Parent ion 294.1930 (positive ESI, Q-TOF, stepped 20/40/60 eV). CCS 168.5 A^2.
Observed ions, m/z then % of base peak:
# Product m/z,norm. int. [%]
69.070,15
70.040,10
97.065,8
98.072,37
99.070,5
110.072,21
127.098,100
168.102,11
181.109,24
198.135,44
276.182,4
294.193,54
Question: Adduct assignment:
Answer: [M+H]+
Question: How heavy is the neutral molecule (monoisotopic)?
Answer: 293.1852
Question: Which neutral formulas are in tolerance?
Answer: C14H23N5O2 (+1.9 ppm), C11H24FN5O3 (-2.0 ppm), C9H24ClN9 (+4.8 ppm), C13H27NO6 (+6.4 ppm), C11H27N5O2S (-9.6 ppm); 8 CHNOPSFCl formulas within 10 ppm
Question: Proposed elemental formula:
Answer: C14H23N5O2
Question: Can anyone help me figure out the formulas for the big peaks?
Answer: 198.135 C8H16N5O+; 181.109 C8H13N4O+; 168.102 C9H14NO2+; 127.098 C5H11N4+; 110.072 C5H8N3+; 98.072 C4H8N3+; 70.040 C2H4N3+; 69.070 C5H9+
Question: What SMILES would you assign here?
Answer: CCn1cnnc1CNC(=O)CCNC(=O)C1CCCC1
